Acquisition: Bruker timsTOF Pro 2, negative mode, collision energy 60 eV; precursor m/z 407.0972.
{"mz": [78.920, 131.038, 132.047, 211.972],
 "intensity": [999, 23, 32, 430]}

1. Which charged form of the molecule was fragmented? [M-H]-
2. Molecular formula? C19H25BrN2O3
3. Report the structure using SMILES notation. C1CCC(C(=O)NC(C)CC(=O)N2CCOc3c(Br)cccc32)CC1
